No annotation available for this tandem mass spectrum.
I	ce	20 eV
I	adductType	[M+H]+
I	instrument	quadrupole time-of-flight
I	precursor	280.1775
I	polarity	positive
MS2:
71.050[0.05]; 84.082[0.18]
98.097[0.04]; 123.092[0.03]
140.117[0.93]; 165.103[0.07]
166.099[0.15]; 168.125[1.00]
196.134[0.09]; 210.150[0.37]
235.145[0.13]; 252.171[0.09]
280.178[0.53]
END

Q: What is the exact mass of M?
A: 279.1695
Q: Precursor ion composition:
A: C13H22N5O2+
Q: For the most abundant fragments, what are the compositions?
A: 210.150 C12H20NO2+, 168.125 C7H14N5+, 84.082 C5H10N+
Q: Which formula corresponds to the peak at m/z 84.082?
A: C5H10N+
Q: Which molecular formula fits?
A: C13H21N5O2
Q: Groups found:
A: amide, piperidine
Q: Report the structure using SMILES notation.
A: O=C(CC1CCCO1)N1CCCCC1Cc1nn[nH]n1
